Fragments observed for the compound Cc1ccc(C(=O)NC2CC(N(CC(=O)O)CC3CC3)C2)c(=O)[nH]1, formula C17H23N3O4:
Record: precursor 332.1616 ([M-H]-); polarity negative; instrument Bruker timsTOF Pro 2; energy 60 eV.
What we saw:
{"msms": [[203.083,19,"C11H11N2O2-"],[177.068,49,"C9H9N2O2-"],[151.052,4,"C7H7N2O2-"],[133.041,8,"C7H5N2O-"],[128.073,5,"C6H10NO2-"],[108.046,100,"C6H6NO-"],[91.020,4,"C6H3O-"]]}
Ion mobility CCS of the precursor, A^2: 191.1
